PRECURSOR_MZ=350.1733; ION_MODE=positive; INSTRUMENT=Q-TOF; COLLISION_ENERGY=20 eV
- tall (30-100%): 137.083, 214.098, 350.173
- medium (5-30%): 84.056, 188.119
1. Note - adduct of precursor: [M+H]+
2. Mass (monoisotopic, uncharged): 349.1651
3. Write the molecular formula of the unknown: C18H19N7O
4. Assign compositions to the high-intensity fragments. 214.098 C12H12N3O+; 188.119 C11H14N3+; 137.083 C6H9N4+; 84.056 C3H6N3+
5. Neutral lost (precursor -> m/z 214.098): C6H8N4
6. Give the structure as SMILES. Cc1ccccc1-c1cc(NC(=O)Nc2ccn(CCC#N)n2)n(C)n1
